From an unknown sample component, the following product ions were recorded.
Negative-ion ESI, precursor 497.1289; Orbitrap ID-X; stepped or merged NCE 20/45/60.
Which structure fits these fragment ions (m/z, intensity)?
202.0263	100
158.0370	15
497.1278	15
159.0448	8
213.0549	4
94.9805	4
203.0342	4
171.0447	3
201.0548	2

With [M-H]- as the ion type, we get M = 497.1289 + 1.0073 = 498.1362.
Mass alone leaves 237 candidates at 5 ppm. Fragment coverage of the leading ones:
C27H22N4O4S 0.0 ppm, 100%
C23H27FO9S +0.4 ppm, 100%
C22H26O13 -2.3 ppm, 97%
Parsimony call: C22H26O13 (-2.3 ppm, RDBE 10) beats C27H22N4O4S, which covers the fragments equally but needs more heteroatom kinds.
Key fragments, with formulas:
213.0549 C13H9O3-, loss of C9H16O10
203.0342 C11H7O4-, loss of C11H18O9
202.0263 C11H6O4-, loss of C11H19O9
159.0448 C10H7O2-, loss of C12H18O11
158.0370 C10H6O2-, loss of C12H19O11
Identify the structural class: Carbohydrates and carbohydrate conjugates
Hence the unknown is O=C(O)c1cc(OC2OC(COC3OCC(O)C(O)C3O)C(O)C(O)C2O)c2ccccc2c1O, corresponding to C22H26O13.
